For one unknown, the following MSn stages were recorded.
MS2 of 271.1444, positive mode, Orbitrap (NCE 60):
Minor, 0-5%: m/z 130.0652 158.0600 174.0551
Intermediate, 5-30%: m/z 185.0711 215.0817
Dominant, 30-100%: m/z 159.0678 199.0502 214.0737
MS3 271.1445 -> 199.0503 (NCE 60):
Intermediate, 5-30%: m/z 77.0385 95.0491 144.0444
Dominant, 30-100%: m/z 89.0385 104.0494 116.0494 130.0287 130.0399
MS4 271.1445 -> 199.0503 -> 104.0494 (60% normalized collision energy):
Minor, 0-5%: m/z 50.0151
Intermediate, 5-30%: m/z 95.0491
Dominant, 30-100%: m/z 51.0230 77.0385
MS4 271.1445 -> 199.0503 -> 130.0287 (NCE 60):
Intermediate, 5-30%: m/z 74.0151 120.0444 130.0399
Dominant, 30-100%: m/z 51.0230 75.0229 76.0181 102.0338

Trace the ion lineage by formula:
C16H19N2O2+ -(C5H12)-> C11H7N2O2+
1. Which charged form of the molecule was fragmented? [M+H]+
2. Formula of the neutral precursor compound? C16H18N2O2
3. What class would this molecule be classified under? Organoheterocyclic compounds > Quinolines and derivatives > Pyrroloquinolines
4. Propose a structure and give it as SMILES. CCC(C)C1NC(=O)c2c1n(C)c1ccccc1c2=O
5. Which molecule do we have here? Quinolactacin A
